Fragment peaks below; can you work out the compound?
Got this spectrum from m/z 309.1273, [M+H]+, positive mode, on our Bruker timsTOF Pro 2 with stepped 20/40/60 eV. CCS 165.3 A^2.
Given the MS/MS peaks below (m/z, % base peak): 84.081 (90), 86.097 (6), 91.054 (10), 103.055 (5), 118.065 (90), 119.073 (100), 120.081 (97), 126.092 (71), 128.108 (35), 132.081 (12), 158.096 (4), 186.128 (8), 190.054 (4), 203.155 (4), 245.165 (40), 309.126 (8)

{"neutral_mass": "308.1195", "precursor_ion": "C15H21N2O3S+", "fragments": "120.081 C8H10N+, 119.073 C8H9N+, 118.065 C8H8N+", "diagnostic_ions": "91.054 = benzyl/tropylium; 84.081 = tetrahydropyridinium (piperidine type)", "formula": "C15H20N2O3S", "rdbe": "7", "groups": "amide, aniline nitrogen, sulfonamide, benzene ring, piperidine", "smiles": "CC(=O)N1CCCC(S(=O)(=O)N2CCc3ccccc32)C1"}
